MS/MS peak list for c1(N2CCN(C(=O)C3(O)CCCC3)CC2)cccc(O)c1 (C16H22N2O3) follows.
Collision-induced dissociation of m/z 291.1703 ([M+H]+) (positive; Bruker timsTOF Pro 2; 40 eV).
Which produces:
# DOMINANT (above 30% of base peak)
136.076 / 179.118
# INTERMEDIATE (5-30%)
67.054 / 85.065 / 95.050 / 134.061 / 137.108 / 148.076 / 162.092 / 177.102 / 205.098
# MINOR (below 5%)
94.042 / 120.044 / 122.061 / 176.094 / 245.165
